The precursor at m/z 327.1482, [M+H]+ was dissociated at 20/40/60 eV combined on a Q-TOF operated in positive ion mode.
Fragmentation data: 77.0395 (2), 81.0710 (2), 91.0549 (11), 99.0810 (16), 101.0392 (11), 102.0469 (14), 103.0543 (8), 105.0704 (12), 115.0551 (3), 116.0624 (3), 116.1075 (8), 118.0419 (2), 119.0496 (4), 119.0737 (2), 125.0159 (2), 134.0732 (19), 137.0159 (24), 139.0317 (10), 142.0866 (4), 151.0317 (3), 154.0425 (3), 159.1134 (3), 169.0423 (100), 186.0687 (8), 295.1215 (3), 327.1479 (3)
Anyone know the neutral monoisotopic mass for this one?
326.1397
Formula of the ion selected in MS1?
C16H24ClN2O3+
Annotated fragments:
169.0423 C9H10ClO+, 139.0317 C8H8Cl+, 137.0159 C8H6Cl+, 105.0704 C8H9+, 102.0469 C8H6+, 101.0392 C8H5+, 99.0810 C6H11O+, 91.0549 C7H7+
Label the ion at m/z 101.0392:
C8H5+
Which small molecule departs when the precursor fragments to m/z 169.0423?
C7H14N2O2
Signature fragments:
91.0549 = benzyl/tropylium
Write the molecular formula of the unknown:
C16H23ClN2O3
Unsaturation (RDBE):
6
Key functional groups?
methoxy, urea, benzene ring, aryl chloride
Give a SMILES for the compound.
COCC(NC(=O)NCC1CCOCC1)c1ccc(Cl)cc1
